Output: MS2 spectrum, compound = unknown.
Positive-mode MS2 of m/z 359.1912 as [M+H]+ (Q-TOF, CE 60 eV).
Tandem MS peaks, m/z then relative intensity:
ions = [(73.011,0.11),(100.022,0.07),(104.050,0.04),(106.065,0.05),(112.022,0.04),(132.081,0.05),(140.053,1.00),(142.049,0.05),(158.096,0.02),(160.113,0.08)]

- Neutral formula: C19H26N4OS
- Functional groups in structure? aniline nitrogen, urea, benzene ring, piperidine, thiazole
- Translate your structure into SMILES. Cc1csc(C(C)(C)NC(=O)NC2CCN(c3ccccc3)CC2)n1
